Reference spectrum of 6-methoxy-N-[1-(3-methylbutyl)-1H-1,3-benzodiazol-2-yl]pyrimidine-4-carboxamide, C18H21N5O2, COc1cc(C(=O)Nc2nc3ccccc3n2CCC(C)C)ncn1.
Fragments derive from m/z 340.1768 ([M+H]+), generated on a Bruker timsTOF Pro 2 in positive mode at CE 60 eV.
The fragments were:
70.0294 7
105.0452 4
111.0558 8 C5H7N2O+
117.0449 3 C7H5N2+
132.0562 17 C7H6N3+
160.0513 100 C8H6N3O+
